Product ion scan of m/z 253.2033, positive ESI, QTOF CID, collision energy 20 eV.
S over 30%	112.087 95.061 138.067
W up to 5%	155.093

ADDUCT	[M+H]+
FORMULA	C13H24N4O
SMILES	CCC(CC)(CC)NC(=O)NCc1nccn1C
